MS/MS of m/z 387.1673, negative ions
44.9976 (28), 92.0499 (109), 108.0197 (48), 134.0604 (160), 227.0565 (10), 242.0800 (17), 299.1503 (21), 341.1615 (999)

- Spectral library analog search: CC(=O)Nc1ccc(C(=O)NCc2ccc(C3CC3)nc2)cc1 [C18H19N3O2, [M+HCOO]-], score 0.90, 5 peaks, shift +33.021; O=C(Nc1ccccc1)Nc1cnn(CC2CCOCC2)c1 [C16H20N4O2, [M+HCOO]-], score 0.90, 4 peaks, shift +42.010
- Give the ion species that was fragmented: [M+HCOO]-
- Deduce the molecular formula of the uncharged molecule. C18H22N4O3
- Looking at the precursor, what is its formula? C19H23N4O5-
- What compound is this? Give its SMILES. CC(=O)Nc1ccc(C(=O)Nc2cnn(CC3CCOCC3)c2)cc1
- Which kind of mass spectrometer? Orbitrap ID-X, MSn scans merged into one pseudo-MS2
- Energy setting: NCE 15/20/40/60 merged
